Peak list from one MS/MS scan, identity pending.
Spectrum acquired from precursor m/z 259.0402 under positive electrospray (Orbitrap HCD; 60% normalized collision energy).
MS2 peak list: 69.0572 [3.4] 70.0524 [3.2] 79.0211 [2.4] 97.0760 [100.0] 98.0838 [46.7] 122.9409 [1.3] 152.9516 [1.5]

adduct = [M+H]+
formula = C11H12Cl2N2O
smiles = CC(Oc1c(Cl)cccc1Cl)C1=NCCN1
name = Lofexidine
